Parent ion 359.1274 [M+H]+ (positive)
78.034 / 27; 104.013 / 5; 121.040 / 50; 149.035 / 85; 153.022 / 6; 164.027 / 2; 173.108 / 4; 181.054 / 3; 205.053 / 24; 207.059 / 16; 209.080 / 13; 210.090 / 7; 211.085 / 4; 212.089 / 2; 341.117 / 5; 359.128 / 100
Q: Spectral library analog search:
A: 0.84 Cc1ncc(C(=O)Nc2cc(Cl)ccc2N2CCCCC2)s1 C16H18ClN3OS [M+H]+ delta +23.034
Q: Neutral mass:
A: 358.1197
Q: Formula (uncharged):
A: C18H19ClN4O2
Q: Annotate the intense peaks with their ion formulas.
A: 205.053 C11H10ClN2+, 153.022 C7H6ClN2+, 149.035 C7H5N2O2+, 121.040 C6H5N2O+, 78.034 C5H4N+
Q: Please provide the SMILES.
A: C1CCCCN1c1ccc(Cl)cc1NC(=O)c1ccc(C(N)=O)nc1
Q: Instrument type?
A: Bruker timsTOF Pro 2
Q: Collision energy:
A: 20/40/60 eV combined
Q: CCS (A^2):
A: 188.3
